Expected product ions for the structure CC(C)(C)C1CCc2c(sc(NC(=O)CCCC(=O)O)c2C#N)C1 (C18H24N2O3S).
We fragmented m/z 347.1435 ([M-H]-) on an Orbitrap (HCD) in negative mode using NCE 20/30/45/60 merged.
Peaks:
>30%: 347.142 [C18H23N2O3S-] 233.111 [C13H17N2S-] 206.100 [C12H16NS-] 149.030 [C8H7NS-]
5-30%: 113.024 [C5H5O3-] 69.034 [C4H5O-]
<5%: 133.040 41.003 [C2HO-]
